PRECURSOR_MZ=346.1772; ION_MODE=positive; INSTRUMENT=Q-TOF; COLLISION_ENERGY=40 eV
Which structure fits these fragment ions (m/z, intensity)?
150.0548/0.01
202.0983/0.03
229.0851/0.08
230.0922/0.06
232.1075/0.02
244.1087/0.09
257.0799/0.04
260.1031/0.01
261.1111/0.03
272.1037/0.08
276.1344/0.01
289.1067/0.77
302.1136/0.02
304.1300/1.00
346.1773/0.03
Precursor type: [M+H]+. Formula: C18H23N3O4. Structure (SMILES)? O(c1ccc(-c2nnc3n2CC(C(=O)OC)CC3)cc1OC)C(C)C. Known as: methyl 3-[3-methoxy-4-(propan-2-yloxy)phenyl]-5H,6H,7H,8H-[1,2,4]triazolo[4,3-a]pyridine-6-carboxylate.
